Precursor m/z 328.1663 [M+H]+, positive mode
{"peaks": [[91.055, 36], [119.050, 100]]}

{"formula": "C18H21N3O3", "fragments": "119.050 C8H7O+, 91.055 C7H7+", "groups": "amide, benzene ring, morpholine", "smiles": "Cc1ccc(C(=O)N2CCOC(C)C2c2nc(C3CC3)no2)cc1", "instrument": "Bruker timsTOF Pro 2", "collision_energy": "stepped 20/40/60 eV", "ccs": "179.3"}
